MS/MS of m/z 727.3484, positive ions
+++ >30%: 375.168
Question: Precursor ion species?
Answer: [2M+Na]+
Question: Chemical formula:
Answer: C21H24N2O3
Question: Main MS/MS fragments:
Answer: 375.168 C21H24N2NaO3+
Question: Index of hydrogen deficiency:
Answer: 11
Question: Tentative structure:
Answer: CCOc1ccc(CN(C)C(=O)c2cccc(N3CCCC3=O)c2)cc1
Question: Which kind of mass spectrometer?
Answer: Bruker timsTOF Pro 2
Question: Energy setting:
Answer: 60 eV
Question: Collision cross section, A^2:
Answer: 275.5
